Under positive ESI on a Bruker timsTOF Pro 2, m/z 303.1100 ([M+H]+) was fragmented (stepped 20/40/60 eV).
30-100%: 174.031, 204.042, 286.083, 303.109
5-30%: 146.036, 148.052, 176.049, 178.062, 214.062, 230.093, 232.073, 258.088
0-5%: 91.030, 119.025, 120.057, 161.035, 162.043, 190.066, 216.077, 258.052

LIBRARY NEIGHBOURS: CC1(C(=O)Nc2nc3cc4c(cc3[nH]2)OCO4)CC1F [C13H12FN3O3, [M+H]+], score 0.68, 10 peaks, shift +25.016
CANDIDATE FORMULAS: C14H14N4O4 (+4.0 ppm), C9H20FN2O6P (-5.2 ppm), C15H15FN4S (+8.5 ppm); 49 CHNOPSFCl formulas within 10 ppm
FORMULA: C14H14N4O4
FRAGMENTS: 286.083 C14H12N3O4+; 230.093 C12H12N3O2+; 204.042 C9H6N3O3+; 178.062 C8H8N3O2+; 174.031 C8H4N3O2+
NEUTRAL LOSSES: H3N (ammonia) to 286.083
GROUPS: amide, benzene ring, imidazole
SMILES: c1c2c(cc3[nH]c(NC(=O)C4CCC4C(N)=O)nc13)OCO2
